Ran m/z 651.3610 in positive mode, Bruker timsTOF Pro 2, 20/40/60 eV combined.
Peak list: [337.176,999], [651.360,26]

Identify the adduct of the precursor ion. [2M+Na]+. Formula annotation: C16H22N6O. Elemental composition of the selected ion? C32H44N12NaO2+. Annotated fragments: 337.176 C16H22N6NaO+.
